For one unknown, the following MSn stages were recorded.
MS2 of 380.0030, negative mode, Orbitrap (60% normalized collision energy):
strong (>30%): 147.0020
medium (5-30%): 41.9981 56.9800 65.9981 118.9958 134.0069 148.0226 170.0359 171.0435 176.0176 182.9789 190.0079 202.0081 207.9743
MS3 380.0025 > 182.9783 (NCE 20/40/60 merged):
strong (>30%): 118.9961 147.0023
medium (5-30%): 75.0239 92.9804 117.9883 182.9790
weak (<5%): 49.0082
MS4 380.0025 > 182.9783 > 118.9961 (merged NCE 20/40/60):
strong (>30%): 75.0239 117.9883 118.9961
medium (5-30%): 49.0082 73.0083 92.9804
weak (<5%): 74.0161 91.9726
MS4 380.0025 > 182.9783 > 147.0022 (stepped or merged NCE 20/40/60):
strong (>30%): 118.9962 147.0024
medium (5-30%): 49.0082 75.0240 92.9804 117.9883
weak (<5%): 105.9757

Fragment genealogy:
C16H12Cl2N3O2S- -(C9H8ClNO2)-> C7H4ClN2S- -(ClH)-> C7H3N2S-
Question: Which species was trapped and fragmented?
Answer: [M-H]-
Question: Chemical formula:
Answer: C16H13Cl2N3O2S
Question: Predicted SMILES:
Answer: n1cc(C(=O)NCC(O)c2cccc(Cl)c2)c(-c2ccc(Cl)s2)[nH]1
